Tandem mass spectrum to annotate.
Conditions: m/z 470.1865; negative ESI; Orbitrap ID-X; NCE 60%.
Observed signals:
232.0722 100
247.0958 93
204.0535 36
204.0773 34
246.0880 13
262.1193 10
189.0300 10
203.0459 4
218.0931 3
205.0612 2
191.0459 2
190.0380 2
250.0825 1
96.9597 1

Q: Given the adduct [M-H]-, what is the neutral mass? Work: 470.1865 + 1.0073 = 471.1938 Da.
109 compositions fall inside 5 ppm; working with C23H29N5O4S (-0.5 ppm; RDBE 12).
Fragment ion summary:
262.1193 C13H16N3O3-, loss of C10H12N2OS
246.0880 C12H12N3O3-, loss of C11H16N2OS
232.0722 C11H10N3O3-, loss of C12H18N2OS
203.0459 C10H7N2O3-, loss of C13H21N3OS
189.0300 C9H5N2O3-, loss of C14H23N3OS
Portions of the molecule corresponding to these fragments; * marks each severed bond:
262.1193 *N(CC)Cc1nc2cc(OC)c(OC)cc2c(=O)[nH]1
232.0722 *N(*)Cc1nc2cc(OC)c(OC)cc2c(=O)[nH]1
203.0459 *c1nc2cc(OC)c(OC)cc2c(=O)[nH]1
What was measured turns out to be CCN(Cc1nc2cc(OC)c(OC)cc2c(=O)[nH]1)C(=O)NCCN1CCc2sccc2C1, i.e. C23H29N5O4S.
